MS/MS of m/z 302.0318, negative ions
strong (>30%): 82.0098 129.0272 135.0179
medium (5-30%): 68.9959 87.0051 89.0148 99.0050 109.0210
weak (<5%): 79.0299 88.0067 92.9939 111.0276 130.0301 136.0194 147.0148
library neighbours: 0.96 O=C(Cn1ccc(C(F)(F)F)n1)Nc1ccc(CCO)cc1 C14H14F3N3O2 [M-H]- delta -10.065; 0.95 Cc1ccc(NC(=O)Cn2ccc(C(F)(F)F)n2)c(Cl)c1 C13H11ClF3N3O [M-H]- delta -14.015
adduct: [M-H]-
candidate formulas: C12H9ClF3N3O (+1.5 ppm), C11H14Cl2F3NO (-4.5 ppm), C8H10FN7OS2 (+6.1 ppm); 57 CHNOPSFCl formulas within 10 ppm
formula: C12H9ClF3N3O
fragments: 135.0179 C4H2F3N2-; 129.0272 C5H3F2N2-; 109.0210 C5H2FN2-; 89.0148 C5HN2-; 68.9959 CF3-
smiles: O=C(Cn1ccc(C(F)(F)F)n1)Nc1cccc(Cl)c1
instrument: Bruker timsTOF Pro 2
collision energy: 60 eV
ccs: 163.1
